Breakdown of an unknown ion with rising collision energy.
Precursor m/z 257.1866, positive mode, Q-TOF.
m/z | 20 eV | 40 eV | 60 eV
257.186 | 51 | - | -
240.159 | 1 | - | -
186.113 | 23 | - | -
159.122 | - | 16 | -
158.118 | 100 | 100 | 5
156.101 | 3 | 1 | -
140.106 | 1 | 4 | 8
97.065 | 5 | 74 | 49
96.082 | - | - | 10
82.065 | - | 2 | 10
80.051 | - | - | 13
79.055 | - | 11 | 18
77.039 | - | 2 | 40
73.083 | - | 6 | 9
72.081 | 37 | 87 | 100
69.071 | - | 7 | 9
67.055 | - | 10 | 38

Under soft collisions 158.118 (C8H16NO2+) leads; under hard collisions 72.081 (C4H10N+) leads.
1. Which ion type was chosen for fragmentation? [M+H]+
2. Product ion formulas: 186.113 C9H16NO3+; 158.118 C8H16NO2+; 97.065 C6H9O+; 80.051 C5H6N+; 79.055 C6H7+; 77.039 C6H5+; 72.081 C4H10N+; 67.055 C5H7+
3. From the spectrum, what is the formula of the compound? C13H24N2O3
4. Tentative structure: CCCC(N)C(=O)N1CCOC2(CCOCC2)C1
5. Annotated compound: 2-amino-1-{1,9-dioxa-4-azaspiro[5.5]undecan-4-yl}pentan-1-one
